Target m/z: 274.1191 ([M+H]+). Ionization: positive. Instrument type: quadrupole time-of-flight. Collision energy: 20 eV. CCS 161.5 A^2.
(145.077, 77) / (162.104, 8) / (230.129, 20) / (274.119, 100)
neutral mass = 273.1113
formula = C14H15N3O3
precursor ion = C14H16N3O3+
fragments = 230.129 C13H16N3O+; 162.104 C9H12N3+; 145.077 C9H9N2+
groups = carboxylic acid, amide, pyridine, imidazole
smiles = Cc1cccn2cc(CNC(=O)C3(C(=O)O)CC3)nc12
